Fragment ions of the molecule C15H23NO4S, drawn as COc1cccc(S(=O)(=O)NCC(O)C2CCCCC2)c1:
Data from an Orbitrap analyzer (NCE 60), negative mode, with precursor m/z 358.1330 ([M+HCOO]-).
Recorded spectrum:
large, above 30% of base peak: m/z 171.0114 [C7H7O3S-] / 186.0220 [C7H8NO3S-]
medium, 5-30%: m/z 122.0604 / 170.9992 [C6H5NO3S-]
small, below 5%: m/z 63.9618 [O2S-] / 107.0370 / 123.0444 / 312.1265 [C15H22NO4S-]
